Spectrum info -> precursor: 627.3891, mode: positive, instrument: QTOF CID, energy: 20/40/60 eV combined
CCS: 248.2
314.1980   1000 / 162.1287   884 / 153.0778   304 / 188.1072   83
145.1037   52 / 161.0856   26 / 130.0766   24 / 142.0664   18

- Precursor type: [2M+H]+
- Neutral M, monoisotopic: 313.1903
- Which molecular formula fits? C17H23N5O
- Main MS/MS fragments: 162.1287 C11H16N+; 153.0778 C6H9N4O+; 145.1037 C11H13+
- In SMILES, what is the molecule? CCc1ccc2c(c1)CCN(C(=O)NCc1cn(CC)nn1)C2
